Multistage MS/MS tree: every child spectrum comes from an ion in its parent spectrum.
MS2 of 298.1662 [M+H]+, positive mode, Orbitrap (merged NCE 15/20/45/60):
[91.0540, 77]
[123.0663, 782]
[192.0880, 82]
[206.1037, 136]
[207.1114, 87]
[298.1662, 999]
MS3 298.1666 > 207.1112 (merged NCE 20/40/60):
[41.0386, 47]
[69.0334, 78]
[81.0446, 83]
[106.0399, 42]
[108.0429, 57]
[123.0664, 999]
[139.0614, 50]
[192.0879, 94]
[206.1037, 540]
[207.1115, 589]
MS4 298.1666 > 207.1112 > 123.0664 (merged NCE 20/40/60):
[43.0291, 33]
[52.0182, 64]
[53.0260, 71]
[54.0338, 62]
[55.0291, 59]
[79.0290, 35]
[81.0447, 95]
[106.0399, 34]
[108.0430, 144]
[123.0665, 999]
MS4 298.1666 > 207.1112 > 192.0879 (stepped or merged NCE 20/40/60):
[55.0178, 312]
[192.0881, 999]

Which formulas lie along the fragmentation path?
C16H20N5O+ -(C7H7)-> C9H13N5O+ -(C4H6NO)-> C5H7N4+
C16H20N5O+ -(C7H7)-> C9H13N5O+ -(CH3)-> C8H10N5O+
1. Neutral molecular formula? C16H19N5O
2. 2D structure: Cn1ncc(-c2noc(C(C)(C)Cc3ccccc3)n2)c1N
